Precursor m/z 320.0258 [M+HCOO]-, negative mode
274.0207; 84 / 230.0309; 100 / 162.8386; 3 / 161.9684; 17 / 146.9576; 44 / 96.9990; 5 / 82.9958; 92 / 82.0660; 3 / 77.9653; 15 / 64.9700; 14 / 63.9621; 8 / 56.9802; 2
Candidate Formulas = C10H8ClF2N3O2 (+1.0 ppm), C13H10ClN3S (-2.9 ppm), C10H13NO4S2 (-3.6 ppm), C14H5N5S (+3.7 ppm), C5H9Cl2F2N7 (+4.2 ppm); 18 CHNOPSFCl formulas within 5 ppm
Formula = C10H13NO4S2
Fragments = 274.0207 C10H12NO4S2-; 230.0309 C9H12NO2S2-; 161.9684 C4H4NO2S2-; 146.9576 C4H3O2S2-; 82.9958 C4H3S-
Smiles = OC(=O)C1CCN(S(=O)(=O)c2cccs2)CC1
Instrument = Orbitrap ID-X, MSn scans merged into one pseudo-MS2
Collision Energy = merged NCE 20/30/40/60
